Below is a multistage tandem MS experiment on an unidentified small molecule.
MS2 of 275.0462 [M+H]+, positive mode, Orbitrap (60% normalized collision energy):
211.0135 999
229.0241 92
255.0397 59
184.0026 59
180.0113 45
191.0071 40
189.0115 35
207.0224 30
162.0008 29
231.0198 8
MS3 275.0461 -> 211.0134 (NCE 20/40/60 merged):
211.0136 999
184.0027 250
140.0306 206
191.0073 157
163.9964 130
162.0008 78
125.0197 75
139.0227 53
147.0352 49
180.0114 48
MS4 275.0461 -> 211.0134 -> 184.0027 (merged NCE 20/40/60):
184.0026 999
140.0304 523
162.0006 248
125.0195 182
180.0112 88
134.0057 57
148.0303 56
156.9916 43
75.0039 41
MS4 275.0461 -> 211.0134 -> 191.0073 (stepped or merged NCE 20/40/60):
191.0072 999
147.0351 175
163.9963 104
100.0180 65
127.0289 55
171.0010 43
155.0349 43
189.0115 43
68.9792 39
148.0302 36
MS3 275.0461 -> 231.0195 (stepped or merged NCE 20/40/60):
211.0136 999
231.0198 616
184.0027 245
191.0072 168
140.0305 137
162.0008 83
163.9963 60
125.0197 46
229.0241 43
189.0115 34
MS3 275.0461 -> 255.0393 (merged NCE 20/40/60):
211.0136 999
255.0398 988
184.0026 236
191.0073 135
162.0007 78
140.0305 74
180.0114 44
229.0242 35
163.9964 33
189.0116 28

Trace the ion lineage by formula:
C11H10F3N2OS+ -(C2H5FO)-> C9H5F2N2S+ -(CHN)-> C8H4F2NS+
C11H10F3N2OS+ -(C2H5FO)-> C9H5F2N2S+ -(FH)-> C9H4FN2S+
C11H10F3N2OS+ -(C2H4O)-> C9H6F3N2S+
C11H10F3N2OS+ -(FH)-> C11H9F2N2OS+
formula	C11H9F3N2OS
name	1-(4-(trifluoromethyl)benzo[d]thiazol-2-yl)azetidin-3-ol
smiles	OC1CN(c2nc3c(C(F)(F)F)cccc3s2)C1
